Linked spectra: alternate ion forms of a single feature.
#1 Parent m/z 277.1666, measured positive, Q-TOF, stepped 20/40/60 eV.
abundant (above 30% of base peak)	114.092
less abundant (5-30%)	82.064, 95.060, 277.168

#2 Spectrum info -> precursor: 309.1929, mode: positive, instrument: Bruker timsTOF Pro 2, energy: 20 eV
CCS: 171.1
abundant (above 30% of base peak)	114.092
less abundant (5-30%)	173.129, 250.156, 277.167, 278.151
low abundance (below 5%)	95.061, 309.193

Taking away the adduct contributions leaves 308.1855 from 277.1666 as [M+H-CH3OH]+; 308.1856 from 309.1929 as [M+H]+.
Formula: C15H24N4O3
Fragments: from the [M+H]+ precursor, 278.151 C14H20N3O3+, 277.167 C14H21N4O2+, 250.156 C13H20N3O2+, 173.129 C8H17N2O2+, 114.092 C6H12NO+
Smiles: CNC(=O)C1(COC)CCCN1C(=O)CCc1cnn(C)c1
